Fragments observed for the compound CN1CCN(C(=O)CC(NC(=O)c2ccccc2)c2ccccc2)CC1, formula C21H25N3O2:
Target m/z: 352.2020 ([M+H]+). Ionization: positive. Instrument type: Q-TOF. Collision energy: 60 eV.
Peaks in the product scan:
strong (>30%): 77.039 [C6H5+] 103.055 [C8H7+] 105.034 [C7H5O+]
medium (5-30%): 98.084 [C5H10N2+] 99.093 [C5H11N2+] 101.108 [C5H13N2+] 127.088 [C6H11N2O+] 131.050 [C9H7O+]
CCS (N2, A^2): 186.5
